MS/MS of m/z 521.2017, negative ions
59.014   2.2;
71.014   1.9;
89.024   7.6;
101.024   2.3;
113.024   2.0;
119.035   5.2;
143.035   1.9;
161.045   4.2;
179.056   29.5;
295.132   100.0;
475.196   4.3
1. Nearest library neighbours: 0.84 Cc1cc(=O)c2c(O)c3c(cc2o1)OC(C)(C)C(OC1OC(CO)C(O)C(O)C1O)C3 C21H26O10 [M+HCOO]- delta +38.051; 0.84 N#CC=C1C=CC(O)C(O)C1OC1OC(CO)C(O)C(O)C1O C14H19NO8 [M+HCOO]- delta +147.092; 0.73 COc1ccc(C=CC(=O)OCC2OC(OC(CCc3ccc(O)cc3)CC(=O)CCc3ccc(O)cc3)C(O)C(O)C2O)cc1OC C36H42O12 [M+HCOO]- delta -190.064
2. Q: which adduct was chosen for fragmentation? [M+HCOO]-
3. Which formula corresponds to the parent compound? C25H32O9
4. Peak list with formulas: 295.132 C19H19O3-; 179.056 C6H11O6-; 89.024 C3H5O3-
5. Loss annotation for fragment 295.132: C7H14O8
6. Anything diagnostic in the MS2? 59.014 = acetate or sugar cross-ring ion
7. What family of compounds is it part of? Linear diarylheptanoids
8. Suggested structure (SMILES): O=C(CCc1ccc(O)cc1)CC(CCc1ccc(O)cc1)OC1OC(CO)C(O)C(O)C1O
9. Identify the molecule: 1,7-bis(4-hydroxyphenyl)-5-[(2R,3R,4S,5S,6R)-3,4,5-trihydroxy-6-(hydroxymethyl)oxan-2-yl]oxyheptan-3-one
10. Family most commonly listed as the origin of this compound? Betulaceae
11. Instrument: Orbitrap ID-X
12. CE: NCE 15%
